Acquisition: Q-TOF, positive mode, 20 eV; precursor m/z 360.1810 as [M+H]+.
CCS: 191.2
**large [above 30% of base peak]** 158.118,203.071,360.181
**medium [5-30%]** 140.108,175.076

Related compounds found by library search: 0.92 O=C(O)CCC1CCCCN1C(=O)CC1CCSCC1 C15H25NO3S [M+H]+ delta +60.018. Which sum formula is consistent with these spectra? C20H25NO5. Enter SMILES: O=C(O)CCC1CCCCN1C(=O)C1CC1c1ccc2c(c1)OCCO2. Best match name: 3-{1-[2-(2,3-dihydro-1,4-benzodioxin-6-yl)cyclopropanecarbonyl]piperidin-2-yl}propanoic acid.
